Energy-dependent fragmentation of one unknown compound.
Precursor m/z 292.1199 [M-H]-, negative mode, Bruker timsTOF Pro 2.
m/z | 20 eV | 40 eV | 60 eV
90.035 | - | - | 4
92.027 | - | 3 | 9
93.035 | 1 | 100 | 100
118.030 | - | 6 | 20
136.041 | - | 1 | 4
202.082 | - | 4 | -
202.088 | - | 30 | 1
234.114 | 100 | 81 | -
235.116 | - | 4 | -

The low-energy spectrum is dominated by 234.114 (C13H16NO3-), the high-energy spectrum by 93.035 (C6H5O-).
{"formula": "C15H19NO5", "name": "rac-2-(4-{[(1R,2R)-2-methoxycyclopentyl]carbamoyl}phenoxy)acetic acid", "smiles": "COC1CCCC1NC(=O)c1ccc(OCC(=O)O)cc1"}
